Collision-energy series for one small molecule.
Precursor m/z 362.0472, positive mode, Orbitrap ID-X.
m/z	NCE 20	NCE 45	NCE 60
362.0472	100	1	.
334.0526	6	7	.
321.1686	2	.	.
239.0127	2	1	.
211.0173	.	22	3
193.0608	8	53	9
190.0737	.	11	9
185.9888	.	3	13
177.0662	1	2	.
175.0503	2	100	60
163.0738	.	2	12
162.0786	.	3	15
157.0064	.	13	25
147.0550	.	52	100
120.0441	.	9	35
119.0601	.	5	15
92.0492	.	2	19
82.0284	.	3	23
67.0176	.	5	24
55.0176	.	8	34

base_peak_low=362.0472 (C12H16N3O6S2+); base_peak_high=147.0550 (C8H7N2O+)
Q: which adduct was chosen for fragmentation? [M+H]+
What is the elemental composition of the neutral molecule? C12H15N3O6S2
Give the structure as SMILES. CS(=O)(=O)CCNS(=O)(=O)c1ccc(N2C(=O)CCC2=O)nc1
